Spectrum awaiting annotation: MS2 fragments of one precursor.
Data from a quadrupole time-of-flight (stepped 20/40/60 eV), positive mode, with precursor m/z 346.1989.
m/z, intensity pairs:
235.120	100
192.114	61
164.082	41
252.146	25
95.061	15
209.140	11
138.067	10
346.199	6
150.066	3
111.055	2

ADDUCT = [M+H]+
FRAGMENTS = 252.146 C11H18N5O2+; 235.120 C11H15N4O2+; 192.114 C10H14N3O+; 164.082 C8H10N3O+; 95.061 C5H7N2+
FORMULA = C16H23N7O2
GROUPS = urea; piperidine; pyrazole
SMILES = N(C(=O)NCc1c[nH]nc1C)C1CCCN(c2nccn(C)c2=O)C1
